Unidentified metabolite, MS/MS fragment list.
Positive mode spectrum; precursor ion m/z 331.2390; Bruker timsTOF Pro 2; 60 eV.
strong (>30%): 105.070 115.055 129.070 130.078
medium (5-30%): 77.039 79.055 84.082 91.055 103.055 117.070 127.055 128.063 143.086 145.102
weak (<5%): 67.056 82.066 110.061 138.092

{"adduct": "[M+H]+", "precursor_ion": "C20H31N2O2+", "fragments": "130.078 C10H10+, 129.070 C10H9+, 128.063 C10H8+, 115.055 C9H7+, 105.070 C8H9+", "diagnostic_ions": "91.055 = benzyl/tropylium; 84.082 = tetrahydropyridinium (piperidine type); 77.039 = phenyl", "formula": "C20H30N2O2", "rdbe": "7", "smiles": "COCCC(=O)N1CCC(NC2CC(c3cccc(C)c3)C2)CC1"}
